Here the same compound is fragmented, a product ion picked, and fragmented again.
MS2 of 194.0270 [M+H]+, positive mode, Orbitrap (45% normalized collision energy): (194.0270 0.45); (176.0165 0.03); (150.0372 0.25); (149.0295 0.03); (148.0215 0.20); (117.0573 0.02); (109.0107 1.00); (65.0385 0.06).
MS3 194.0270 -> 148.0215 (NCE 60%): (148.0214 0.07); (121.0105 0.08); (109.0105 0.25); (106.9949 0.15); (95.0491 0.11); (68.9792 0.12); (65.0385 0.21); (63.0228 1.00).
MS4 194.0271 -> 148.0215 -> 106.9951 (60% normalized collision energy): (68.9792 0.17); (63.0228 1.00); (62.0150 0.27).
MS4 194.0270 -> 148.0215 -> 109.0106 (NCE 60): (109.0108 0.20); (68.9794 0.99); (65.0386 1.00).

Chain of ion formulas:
C9H8NO2S+ -(CH2O2)-> C8H6NS+ -(C2H3N)-> C6H3S+
C9H8NO2S+ -(CH2O2)-> C8H6NS+ -(C2HN)-> C6H5S+
formula: C9H7NO2S
smiles: Cc1nc2ccc(C(=O)O)cc2s1
